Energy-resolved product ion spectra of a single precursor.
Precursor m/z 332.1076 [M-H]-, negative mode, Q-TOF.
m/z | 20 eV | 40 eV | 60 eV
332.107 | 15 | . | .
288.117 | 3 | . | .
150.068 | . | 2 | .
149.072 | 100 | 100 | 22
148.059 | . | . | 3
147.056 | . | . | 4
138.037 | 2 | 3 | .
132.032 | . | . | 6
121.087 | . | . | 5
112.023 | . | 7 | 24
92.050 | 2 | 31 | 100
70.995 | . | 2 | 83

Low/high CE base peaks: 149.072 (C8H9N2O-) / 92.050 (C6H6N-).
{"fragments": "149.072 C8H9N2O-; 112.023 C5H6NS-; 92.050 C6H6N-", "formula": "C16H19N3O3S", "smiles": "CC(c1sc(C)nc1C)N(C)C(=O)c1ccc(C(=O)O)c(C)n1"}
